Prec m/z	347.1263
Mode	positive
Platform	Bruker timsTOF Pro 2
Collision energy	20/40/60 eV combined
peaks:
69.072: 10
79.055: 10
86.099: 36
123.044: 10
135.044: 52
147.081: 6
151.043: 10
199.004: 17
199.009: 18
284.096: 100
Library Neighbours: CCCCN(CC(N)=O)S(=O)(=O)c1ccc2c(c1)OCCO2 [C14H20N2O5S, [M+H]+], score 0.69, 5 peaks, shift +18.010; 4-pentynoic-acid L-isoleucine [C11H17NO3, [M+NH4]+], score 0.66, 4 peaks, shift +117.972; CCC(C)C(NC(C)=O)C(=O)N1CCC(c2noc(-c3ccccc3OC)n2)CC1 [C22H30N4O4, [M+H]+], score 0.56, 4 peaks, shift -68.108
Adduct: [M+NH4]+
Candidate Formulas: C12H21F2NO3S2 (-1.9 ppm), C14H19NO6S (-2.5 ppm), C9H17ClFN5O5 (+6.8 ppm); 59 CHNOPSFCl formulas within 10 ppm
Formula: C14H19NO6S
Fragments: 284.096 C13H18NO4S+; 199.004 C8H7O4S+; 135.044 C8H7O2+; 123.044 C7H7O2+; 79.055 C6H7+; 69.072 C5H9+
Smiles: c12cc(C)c(S(=O)(=O)NC(C(=O)O)C(C)CC)cc1OCO2
